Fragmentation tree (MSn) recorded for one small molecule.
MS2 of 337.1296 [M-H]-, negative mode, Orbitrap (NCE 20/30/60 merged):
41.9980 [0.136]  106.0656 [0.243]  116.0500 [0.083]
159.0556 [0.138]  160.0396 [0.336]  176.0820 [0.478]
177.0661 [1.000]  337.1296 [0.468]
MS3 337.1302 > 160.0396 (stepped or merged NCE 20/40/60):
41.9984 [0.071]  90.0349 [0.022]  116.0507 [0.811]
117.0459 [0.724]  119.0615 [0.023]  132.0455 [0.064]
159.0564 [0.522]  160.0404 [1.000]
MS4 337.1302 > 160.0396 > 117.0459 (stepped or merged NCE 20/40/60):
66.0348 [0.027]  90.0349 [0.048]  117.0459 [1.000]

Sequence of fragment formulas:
C18H17N4O3- -(C9H11N3O)-> C9H6NO2-
FORMULA: C18H18N4O3
SMILES: CC(=O)Nc1ccc(C=NNC(=O)CNC(=O)c2ccccc2)cc1
NAME: N-(2-{2-[4-(acetylamino)benzylidene]hydrazino}-2-oxoethyl)benzamide
